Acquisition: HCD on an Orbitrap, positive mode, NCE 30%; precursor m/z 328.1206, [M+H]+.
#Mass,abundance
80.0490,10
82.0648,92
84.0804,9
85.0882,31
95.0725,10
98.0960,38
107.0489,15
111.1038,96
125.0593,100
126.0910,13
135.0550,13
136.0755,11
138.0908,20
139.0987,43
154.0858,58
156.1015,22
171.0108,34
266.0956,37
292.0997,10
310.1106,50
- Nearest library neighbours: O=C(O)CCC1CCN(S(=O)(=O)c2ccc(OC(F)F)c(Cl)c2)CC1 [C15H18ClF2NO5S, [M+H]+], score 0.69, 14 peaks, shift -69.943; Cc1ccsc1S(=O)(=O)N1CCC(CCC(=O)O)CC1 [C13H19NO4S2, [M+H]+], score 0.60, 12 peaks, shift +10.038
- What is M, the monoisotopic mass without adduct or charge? 327.1140
- Formula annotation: C15H21NO5S
- What's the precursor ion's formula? C15H22NO5S+
- Characteristic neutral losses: H2O (water) to 310.1106
- Determine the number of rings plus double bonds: 6
- Can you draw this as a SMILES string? COc1cccc(S(=O)(=O)N2CCC(CCC(=O)O)CC2)c1
